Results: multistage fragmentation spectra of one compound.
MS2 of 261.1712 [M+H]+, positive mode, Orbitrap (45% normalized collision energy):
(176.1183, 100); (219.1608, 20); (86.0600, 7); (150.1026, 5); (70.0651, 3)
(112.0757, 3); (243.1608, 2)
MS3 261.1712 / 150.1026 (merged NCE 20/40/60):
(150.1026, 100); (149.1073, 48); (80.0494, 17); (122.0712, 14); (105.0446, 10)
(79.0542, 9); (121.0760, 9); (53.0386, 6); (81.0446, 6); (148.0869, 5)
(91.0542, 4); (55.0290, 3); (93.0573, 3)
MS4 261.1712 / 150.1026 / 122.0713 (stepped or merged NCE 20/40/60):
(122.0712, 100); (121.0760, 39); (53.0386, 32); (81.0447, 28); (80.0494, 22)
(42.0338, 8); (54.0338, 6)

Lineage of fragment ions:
C14H21N4O+, minus C6H9NO gives C8H12N3+, minus C2H4 gives C6H8N3+
FORMULA: C14H20N4O
SMILES: CC(=O)N1CCN(c2ncc3c(n2)CCCC3)CC1
